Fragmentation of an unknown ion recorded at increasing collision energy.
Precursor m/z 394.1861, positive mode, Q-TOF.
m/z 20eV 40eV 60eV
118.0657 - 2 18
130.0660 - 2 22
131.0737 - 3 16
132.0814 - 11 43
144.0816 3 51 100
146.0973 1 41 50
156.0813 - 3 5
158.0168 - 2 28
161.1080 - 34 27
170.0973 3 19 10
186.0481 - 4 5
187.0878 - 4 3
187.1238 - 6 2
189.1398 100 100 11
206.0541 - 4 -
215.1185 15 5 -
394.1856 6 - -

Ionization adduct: [M+H]+
Top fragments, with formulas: 215.1185 C13H15N2O+; 158.0168 C5H2F2N3O+; 118.0657 C8H8N+
What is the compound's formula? C19H22F3N5O
Proposed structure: CCn1ncc(NC(=O)N2CCCN3c4ccccc4CC3C2)c1C(F)(F)F
